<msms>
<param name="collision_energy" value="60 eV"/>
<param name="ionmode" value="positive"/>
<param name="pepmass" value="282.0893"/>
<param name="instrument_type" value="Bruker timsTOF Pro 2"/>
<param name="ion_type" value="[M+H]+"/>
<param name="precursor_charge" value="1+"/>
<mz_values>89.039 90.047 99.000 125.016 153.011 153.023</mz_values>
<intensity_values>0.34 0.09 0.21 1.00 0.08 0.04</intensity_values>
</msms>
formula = C14H16ClNO3
diagnostic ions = 125.016 = chlorobenzyl
rdbe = 7
smiles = Cc1ccc(C(=O)N2CCC(C)(C(=O)O)C2)cc1Cl
